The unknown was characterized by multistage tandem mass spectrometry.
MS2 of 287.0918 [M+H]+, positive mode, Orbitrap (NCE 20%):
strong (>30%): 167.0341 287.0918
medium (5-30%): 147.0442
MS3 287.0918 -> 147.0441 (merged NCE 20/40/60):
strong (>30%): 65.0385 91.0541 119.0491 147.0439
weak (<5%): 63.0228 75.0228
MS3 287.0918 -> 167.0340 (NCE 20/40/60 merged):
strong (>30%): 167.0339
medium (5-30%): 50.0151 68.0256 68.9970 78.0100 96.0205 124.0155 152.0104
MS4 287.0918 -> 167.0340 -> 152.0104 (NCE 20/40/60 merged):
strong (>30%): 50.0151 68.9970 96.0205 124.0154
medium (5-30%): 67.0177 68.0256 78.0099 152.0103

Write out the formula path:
C16H15O5+ -(C7H8O3)-> C9H7O2+
C16H15O5+ -(C8H8O)-> C8H7O4+ -(CH3)-> C7H4O4+
{"formula": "C16H14O5", "class": "Linear 1,3-diarylpropanoids", "smiles": "COc1cc(O)cc(O)c1C(=O)C=Cc1ccc(O)cc1", "name": "Helichrysetin"}
